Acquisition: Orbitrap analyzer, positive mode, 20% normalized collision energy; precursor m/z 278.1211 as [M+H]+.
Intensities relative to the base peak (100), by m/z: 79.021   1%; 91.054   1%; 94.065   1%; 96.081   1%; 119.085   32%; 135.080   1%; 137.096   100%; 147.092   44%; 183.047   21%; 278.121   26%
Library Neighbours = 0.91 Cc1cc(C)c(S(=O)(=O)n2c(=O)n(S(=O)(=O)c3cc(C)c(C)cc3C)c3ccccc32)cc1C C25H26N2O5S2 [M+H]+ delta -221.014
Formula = C15H19NO2S
Smiles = Cc1cc(C)c(S(=O)(=O)n2cc(C)cc2C)c(C)c1
